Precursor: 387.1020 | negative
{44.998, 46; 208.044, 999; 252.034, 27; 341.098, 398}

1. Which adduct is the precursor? [M+HCOO]-
2. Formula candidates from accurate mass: C18H18N2O3S (0.0 ppm), C10H19F5N2O3S (+0.4 ppm), C16H20F2N2S2 (+0.6 ppm), C9H18F4N2O7 (-3.6 ppm), C11H21ClFN4O3P (+4.1 ppm); 46 CHNOPSFCl formulas within 5 ppm
3. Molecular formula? C18H18N2O3S
4. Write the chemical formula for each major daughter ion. 341.098 C18H17N2O3S-; 208.044 C10H10NO2S-
5. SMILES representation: Cc1ccc(NC(=O)CS(=O)(=O)c2cn(C)c3ccccc23)cc1
6. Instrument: Orbitrap ID-X
7. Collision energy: NCE 20%
